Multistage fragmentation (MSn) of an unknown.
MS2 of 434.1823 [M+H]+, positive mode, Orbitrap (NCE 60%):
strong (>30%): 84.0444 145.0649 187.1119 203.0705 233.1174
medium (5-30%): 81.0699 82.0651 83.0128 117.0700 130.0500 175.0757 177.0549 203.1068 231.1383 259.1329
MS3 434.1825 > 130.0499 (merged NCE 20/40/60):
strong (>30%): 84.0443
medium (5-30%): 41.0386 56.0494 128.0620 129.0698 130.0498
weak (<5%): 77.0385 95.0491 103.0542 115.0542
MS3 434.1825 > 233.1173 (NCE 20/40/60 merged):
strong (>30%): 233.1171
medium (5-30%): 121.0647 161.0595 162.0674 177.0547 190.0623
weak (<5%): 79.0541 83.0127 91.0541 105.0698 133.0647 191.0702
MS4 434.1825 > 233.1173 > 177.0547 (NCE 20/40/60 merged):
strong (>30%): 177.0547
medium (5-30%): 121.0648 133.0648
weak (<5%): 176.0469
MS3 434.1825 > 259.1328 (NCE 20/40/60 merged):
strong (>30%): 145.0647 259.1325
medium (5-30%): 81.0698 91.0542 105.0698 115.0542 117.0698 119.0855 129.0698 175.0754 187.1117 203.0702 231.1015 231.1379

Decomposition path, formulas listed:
C22H28NO8+ -(C17H20O5)-> C5H8NO3+
C22H28NO8+ -(C8H11NO5)-> C14H17O3+ -(C4H8)-> C10H9O3+
C22H28NO8+ -(C6H9NO5)-> C16H19O3+
formula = C22H27NO8
smiles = CCCCc1cc(=O)oc2c(C)c(OC(C)C(=O)NC(CCC(=O)O)C(=O)O)ccc12
name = EiM07-16994
